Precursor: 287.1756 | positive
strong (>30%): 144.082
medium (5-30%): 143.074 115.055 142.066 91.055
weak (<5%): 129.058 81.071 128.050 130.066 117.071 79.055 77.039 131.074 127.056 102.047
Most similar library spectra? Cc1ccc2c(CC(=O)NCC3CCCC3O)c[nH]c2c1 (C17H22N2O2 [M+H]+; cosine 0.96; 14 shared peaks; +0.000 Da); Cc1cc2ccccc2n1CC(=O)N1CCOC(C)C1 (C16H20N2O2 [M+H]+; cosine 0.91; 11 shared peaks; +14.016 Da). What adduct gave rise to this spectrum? [M+H]+. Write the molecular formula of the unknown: C17H22N2O2. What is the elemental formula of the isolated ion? C17H23N2O2+. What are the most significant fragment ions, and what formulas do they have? 144.082 C10H10N+; 143.074 C10H9N+; 115.055 C9H7+. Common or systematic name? N-{[(1S,2R)-2-hydroxycyclopentyl]methyl}-2-(4-methyl-1H-indol-3-yl)acetamide. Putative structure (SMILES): C1(O)CCCC1CNC(=O)Cc1c[nH]c2cccc(C)c12. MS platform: Bruker timsTOF Pro 2. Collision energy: 60 eV. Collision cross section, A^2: 170.3.
